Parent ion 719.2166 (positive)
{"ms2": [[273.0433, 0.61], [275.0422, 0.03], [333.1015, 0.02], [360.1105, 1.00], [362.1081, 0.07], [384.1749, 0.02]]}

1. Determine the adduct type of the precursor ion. [2M+H]+
2. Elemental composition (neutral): C18H18ClN3O3
3. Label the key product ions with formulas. 360.1105 C18H19ClN3O3+, 273.0433 C14H10ClN2O2+
4. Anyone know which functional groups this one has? amide, benzene ring, pyridine, morpholine, aryl chloride
5. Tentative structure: Cc1ccc(NC(=O)c2ccc(Cl)cn2)cc1C(=O)N1CCOCC1
6. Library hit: 5-chloro-N-[4-methyl-3-(morpholine-4-carbonyl)phenyl]pyridine-2-carboxamide
7. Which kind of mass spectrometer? Bruker timsTOF Pro 2
8. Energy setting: 40 eV
9. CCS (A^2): 259.9
